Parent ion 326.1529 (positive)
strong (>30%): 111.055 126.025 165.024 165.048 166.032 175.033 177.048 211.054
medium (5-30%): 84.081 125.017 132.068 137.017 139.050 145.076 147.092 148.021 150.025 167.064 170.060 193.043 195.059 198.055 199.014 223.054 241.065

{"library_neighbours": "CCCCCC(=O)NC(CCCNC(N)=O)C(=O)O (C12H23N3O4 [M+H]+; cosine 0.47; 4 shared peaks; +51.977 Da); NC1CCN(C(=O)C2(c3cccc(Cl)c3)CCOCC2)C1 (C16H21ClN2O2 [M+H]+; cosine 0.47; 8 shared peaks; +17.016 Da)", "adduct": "[M+H]+", "formula": "C15H23N3O3S", "groups": "alcohol; sulfonamide; pyridine; piperidine; pyrrolidine", "smiles": "O=S(=O)(c1cccnc1N1CCC(CO)C1)N1CCCCC1", "instrument": "Orbitrap ID-X", "collision_energy": "45% (normalized)"}
